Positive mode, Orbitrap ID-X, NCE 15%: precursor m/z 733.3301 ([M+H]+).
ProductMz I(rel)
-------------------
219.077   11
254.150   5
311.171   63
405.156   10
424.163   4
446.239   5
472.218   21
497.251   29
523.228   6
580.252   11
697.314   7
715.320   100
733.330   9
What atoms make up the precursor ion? C36H45N8O9+. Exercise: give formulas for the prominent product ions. 715.320 C36H43N8O8+; 580.252 C28H34N7O7+. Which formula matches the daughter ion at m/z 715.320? C36H43N8O8+. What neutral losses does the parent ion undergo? H2O (water) to 715.320. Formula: C36H44N8O9. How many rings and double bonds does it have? 19. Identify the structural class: Carboxylic acids and derivatives / Amino acids, peptides, and analogues. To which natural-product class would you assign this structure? Amino acids and Peptides / Oligopeptides / Cyclic peptides. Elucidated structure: CC(C)C1NC(=O)CNC(=O)C2CCCN2C(=O)C(Cc2c[nH]c3ccccc23)NC(=O)CNC(=O)C(C(O)c2ccc(O)cc2)NC(=O)CNC1=O. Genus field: Aspergillus.
